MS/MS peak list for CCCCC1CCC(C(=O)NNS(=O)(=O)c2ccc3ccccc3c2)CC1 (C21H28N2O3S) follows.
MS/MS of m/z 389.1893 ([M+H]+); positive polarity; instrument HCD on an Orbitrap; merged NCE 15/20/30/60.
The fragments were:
55.054 49 C4H7+
57.070 22 C4H9+
69.070 26 C5H9+
81.070 16 C6H9+
82.028 5 C4H4NO+
83.085 100 C6H11+
97.101 26 C7H13+
131.085 5 C10H11+
139.148 65 C10H19+
167.143 12 C11H19O+
